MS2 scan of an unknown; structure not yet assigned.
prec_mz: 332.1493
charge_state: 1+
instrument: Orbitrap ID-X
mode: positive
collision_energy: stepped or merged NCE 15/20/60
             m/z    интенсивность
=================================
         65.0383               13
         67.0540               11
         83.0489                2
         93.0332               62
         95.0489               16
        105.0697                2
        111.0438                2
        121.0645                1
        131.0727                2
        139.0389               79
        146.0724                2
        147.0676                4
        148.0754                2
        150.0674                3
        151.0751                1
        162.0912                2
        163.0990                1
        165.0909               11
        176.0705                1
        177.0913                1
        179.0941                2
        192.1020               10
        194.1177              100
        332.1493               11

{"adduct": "[M+H]+", "fragments": "194.1177 C11H16NO2+, 139.0389 C7H7O3+, 93.0332 C6H5O+", "formula": "C18H21NO5", "groups": "carboxylic acid, methoxy, tertiary amine, benzene ring, furan", "smiles": "COc1cc2c(cc1OC)CN(C(C)c1ccc(C(=O)O)o1)CC2"}
